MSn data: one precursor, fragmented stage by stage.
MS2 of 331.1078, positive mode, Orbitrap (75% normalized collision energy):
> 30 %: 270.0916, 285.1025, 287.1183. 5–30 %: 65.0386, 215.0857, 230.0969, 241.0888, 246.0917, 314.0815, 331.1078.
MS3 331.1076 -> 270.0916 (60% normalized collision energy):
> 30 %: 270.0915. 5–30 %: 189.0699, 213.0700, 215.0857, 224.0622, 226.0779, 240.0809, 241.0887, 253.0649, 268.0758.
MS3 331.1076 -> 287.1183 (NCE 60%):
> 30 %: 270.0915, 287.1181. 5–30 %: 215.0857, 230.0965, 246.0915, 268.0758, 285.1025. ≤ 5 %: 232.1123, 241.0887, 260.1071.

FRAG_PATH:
C20H15N2O3+ -(CH3NO2)-> C19H12NO+
C20H15N2O3+ -(CO2)-> C19H15N2O+
Adduct	[M+H]+
Formula	C20H14N2O3
Class	1-benzopyrans
Smiles	N=c1ccc2c(-c3ccccc3C(=O)O)c3ccc(N)cc3oc-2c1
Name	Rhodamine 110
